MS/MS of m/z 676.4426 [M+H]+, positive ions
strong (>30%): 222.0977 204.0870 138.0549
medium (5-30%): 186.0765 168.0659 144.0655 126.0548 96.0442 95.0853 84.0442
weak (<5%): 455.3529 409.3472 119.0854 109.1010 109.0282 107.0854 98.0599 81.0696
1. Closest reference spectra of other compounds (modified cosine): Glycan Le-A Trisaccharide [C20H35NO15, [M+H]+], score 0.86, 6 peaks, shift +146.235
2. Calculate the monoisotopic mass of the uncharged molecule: 675.4346
3. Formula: C38H61NO9
4. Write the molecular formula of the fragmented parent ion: C38H62NO9+
5. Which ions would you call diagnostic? 204.0870 = HexNAc oxonium
6. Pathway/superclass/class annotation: Terpenoids > Triterpenoids > Oleanane triterpenoids
7. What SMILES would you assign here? CC(=O)NC1C(OC2CCC3(C)C(CCC4(C)C3CC=C3C5CC(C)(C)CCC5(C(=O)O)C(O)CC34C)C2(C)C)OC(CO)C(O)C1O
8. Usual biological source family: Fabaceae
9. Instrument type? Orbitrap ID-X
10. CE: merged NCE 15/20/60
